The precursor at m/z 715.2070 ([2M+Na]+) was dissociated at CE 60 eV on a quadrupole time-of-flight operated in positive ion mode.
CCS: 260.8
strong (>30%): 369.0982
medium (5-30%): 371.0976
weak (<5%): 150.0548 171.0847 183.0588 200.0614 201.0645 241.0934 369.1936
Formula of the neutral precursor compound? C18H19ClN2O3
Precursor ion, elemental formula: C36H38Cl2N4NaO6+
SMILES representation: COc1cc(C)cnc1C(=O)N1CCC(Oc2ccccc2Cl)C1
Common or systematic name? 2-[3-(2-chlorophenoxy)pyrrolidine-1-carbonyl]-3-methoxy-5-methylpyridine
